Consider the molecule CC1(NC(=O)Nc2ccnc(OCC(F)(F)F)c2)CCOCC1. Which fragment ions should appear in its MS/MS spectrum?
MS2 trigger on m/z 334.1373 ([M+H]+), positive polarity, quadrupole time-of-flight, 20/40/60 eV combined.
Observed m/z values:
Large	193.060
Medium	82.053 93.045 110.048 219.038 334.138
Small	173.053
